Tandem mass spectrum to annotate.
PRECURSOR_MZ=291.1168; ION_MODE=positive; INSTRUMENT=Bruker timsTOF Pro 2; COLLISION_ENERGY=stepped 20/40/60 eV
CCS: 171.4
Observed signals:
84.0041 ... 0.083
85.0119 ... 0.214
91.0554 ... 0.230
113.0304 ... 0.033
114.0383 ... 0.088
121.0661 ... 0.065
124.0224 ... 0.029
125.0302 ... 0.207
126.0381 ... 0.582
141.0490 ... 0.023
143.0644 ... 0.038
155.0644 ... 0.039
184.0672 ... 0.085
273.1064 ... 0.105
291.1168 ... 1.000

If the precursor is [M+H]+, then M = 291.1168 - 1.0073 = 290.1095 Da.
Accurate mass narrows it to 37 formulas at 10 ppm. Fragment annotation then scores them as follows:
C12H19FN2O3S -1.8 ppm, 100%
C15H18N2O2S +2.2 ppm, 100%
C10H19ClN6S +5.1 ppm, 94%
C8H15FN8OS +7.5 ppm, 100%
Fragment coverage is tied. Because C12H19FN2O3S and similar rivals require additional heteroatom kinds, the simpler C15H18N2O2S is chosen (+2.2 ppm; RDBE 8).
Taking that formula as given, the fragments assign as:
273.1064 C15H17N2OS+, loss of water (H2O)
184.0672 C8H12N2OS+, loss of C7H7O
155.0644 C7H11N2S+, loss of C8H8O2
143.0644 C6H11N2S+, loss of C9H8O2
126.0381 C6H8NS+, loss of C9H11NO2
125.0302 C6H7NS+, loss of C9H12NO2
121.0661 C8H9O+, loss of C7H10N2OS
114.0383 C5H8NS+, loss of C10H11NO2
91.0554 C7H7+, loss of C8H12N2O2S
For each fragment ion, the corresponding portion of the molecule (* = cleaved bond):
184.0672 *CC(=O)NCCc1csc(C)n1
143.0644 *NCCc1csc(C)n1
126.0381 *CCc1csc(C)n1
125.0302 *CCc1csc(C)n1
These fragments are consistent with N-[2-(2-methyl-1,3-thiazol-4-yl)ethyl]-2-(2-methylphenoxy)acetamide, C15H18N2O2S (Cc1nc(CCNC(=O)COc2ccccc2C)cs1).
